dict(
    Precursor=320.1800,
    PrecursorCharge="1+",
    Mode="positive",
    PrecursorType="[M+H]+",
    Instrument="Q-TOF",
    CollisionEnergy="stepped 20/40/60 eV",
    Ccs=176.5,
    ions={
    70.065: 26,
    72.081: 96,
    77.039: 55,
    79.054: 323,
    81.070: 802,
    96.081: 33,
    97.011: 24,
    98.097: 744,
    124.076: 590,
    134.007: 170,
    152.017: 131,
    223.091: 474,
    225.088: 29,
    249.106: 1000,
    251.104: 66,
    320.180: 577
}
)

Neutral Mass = 319.1718
Precursor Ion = C17H26N3OS+
Fragments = 249.106 C13H17N2OS+; 223.091 C11H15N2OS+; 152.017 C7H6NOS+; 134.007 C7H4NS+; 124.076 C7H10NO+; 98.097 C6H12N+; 81.070 C6H9+; 79.054 C6H7+
Formula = C17H25N3OS
Smiles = O=C(NCC(c1ccsc1)N1CCCC1)N1CCCC12CC2
